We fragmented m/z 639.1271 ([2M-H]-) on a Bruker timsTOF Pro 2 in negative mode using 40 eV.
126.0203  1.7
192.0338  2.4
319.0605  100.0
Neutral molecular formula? C14H13ClN4O3
Assign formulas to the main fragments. 319.0605 C14H12ClN4O3-
Count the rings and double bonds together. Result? 10
Identify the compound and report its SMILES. Cc1nc(C(=O)NC2(C(=O)O)CC2)nn1-c1ccccc1Cl
Can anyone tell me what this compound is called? 1-[1-(2-chlorophenyl)-5-methyl-1H-1,2,4-triazole-3-amido]cyclopropane-1-carboxylic acid
